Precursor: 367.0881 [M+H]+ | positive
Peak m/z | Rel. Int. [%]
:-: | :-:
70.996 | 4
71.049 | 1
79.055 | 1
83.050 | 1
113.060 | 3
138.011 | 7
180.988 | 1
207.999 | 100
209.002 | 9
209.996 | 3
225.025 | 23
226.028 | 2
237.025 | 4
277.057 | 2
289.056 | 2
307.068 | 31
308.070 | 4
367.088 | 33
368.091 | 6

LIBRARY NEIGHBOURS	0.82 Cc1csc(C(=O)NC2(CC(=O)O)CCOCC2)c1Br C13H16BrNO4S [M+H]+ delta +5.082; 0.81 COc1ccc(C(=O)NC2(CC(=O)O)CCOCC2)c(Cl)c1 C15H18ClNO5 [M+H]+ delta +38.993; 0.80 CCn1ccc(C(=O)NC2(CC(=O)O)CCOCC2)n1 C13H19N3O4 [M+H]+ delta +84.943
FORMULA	C17H19ClN2O3S
SMILES	O=C(O)CC1(NCc2csc(-c3ccc(Cl)cc3)n2)CCOCC1
INSTRUMENT	Bruker timsTOF Pro 2
COLLISION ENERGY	stepped 20/40/60 eV
CCS	187.6
